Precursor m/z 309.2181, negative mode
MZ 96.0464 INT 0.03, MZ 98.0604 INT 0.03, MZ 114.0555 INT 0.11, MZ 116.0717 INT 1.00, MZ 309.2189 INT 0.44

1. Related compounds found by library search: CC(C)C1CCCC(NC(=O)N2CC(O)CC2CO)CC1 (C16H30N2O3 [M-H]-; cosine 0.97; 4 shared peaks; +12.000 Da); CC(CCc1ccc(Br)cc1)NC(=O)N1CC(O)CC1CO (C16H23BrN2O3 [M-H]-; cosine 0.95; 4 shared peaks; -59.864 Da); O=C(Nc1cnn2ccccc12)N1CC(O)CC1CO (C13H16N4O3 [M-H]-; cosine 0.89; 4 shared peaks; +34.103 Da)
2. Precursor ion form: [M-H]-
3. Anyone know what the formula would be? C17H30N2O3
4. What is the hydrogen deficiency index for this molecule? 4
5. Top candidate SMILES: O=C(NC1CCC2(CCCCC2)CC1)N1CC(O)CC1CO
6. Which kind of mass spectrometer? Bruker timsTOF Pro 2
7. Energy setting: stepped 20/40/60 eV
8. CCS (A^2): 182.9
